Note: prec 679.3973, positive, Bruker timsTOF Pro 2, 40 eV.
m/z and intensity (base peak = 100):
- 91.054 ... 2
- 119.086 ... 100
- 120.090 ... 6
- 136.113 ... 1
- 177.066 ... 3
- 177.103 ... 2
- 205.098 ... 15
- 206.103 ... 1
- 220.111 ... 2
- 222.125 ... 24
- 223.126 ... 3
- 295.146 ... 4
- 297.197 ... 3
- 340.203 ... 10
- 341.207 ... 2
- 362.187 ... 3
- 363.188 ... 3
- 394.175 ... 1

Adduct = [2M+H]+
Formula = C20H25N3O2
Fragments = 222.125 C11H16N3O2+, 205.098 C11H13N2O2+, 119.086 C9H11+
Smiles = N(Cc1cccc(C(=O)NCC)c1)C(=O)NCc1ccc(CC)cc1
Name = N-ethyl-3-[({[(4-ethylphenyl)methyl]carbamoyl}amino)methyl]benzamide
